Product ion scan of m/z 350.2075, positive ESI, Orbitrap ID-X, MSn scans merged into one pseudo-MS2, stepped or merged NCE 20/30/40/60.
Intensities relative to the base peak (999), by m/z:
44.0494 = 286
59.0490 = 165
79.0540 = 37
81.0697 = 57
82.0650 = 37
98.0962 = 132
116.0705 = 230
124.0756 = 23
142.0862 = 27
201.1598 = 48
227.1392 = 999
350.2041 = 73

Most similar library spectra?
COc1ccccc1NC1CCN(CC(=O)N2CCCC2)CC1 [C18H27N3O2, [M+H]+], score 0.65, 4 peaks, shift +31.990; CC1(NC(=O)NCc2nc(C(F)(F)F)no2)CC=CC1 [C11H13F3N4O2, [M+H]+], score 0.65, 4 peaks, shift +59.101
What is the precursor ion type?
[M+H]+
Formulas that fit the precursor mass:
C18H27N3O4 (+0.2 ppm), C18H33ClFNS (-1.2 ppm), C13H28ClN7O2 (+2.6 ppm), C15H28FN3O5 (-3.1 ppm), C11H24FN9O3 (+4.6 ppm); 14 CHNOPSFCl formulas within 5 ppm
Best-fit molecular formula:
C18H27N3O4
Annotated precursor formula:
C18H28N3O4+
Write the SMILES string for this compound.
CCOCC(=O)NCC1CCN(C(=O)Nc2ccccc2OC)CC1
